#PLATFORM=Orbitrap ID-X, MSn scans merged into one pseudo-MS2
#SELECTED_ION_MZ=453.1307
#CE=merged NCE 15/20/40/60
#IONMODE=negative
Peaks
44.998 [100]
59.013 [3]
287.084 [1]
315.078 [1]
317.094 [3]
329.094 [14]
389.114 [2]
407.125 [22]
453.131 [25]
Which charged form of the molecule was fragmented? [M+HCOO]-
Assign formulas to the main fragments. 407.125 C21H24ClO6-; 329.094 C19H18ClO3-; 317.094 C18H18ClO3-
Which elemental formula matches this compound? C21H25ClO6
Degrees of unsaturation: 9
What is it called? Dapagliflozin
Connectivity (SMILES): CCOc1ccc(Cc2cc(C3OC(CO)C(O)C(O)C3O)ccc2Cl)cc1
